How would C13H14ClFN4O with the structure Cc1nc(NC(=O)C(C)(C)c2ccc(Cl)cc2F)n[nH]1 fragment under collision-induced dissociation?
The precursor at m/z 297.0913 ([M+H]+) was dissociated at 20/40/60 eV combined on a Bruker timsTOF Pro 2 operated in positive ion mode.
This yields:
>30% | 99.067 143.006 171.038
<5% | 107.030 297.092
